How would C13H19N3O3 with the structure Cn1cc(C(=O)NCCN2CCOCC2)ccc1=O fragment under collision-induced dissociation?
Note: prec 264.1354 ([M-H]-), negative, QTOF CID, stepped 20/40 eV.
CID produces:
| m/z | rel. int. | ion |
|---|---|---|
| 264.135 | 100 | C13H18N3O3- |
| 108.045 | 71 | C6H6NO- |
| 80.052 | 8 | C5H6N- |
| 120.046 | 7 | C7H6NO- |
| 107.038 | 7 | C6H5NO- |
| 129.046 | 6 |  |
